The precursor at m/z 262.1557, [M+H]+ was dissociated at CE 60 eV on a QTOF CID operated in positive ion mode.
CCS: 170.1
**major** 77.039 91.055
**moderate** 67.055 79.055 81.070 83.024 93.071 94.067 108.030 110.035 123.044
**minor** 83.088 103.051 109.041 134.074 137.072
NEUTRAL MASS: 261.1477
FRAGMENTS: 110.035 C4H4N3O+; 83.024 C3H3N2O+; 81.070 C6H9+
FORMULA: C14H19N3O2
RDBE: 7
SMILES: CCCc1nc(-c2noc(C3CC3CCC)n2)co1
